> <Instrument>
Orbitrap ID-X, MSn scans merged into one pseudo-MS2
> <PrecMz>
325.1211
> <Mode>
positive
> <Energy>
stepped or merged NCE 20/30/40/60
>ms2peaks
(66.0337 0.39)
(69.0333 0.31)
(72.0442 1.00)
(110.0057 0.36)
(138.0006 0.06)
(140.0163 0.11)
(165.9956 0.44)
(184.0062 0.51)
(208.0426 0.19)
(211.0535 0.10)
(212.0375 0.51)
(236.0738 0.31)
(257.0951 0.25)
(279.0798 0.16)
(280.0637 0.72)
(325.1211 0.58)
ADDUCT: [M+H]+
NEUTRAL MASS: 324.1144
PRECURSOR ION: C15H21N2O4S+
NEUTRAL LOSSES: C2H7N (dimethylamine or ethylamine) to 280.0637
FORMULA: C15H20N2O4S
RDBE: 7
SMILES: CCOC(=O)c1c(NC(=O)C2CC2)sc(C(=O)N(C)C)c1C
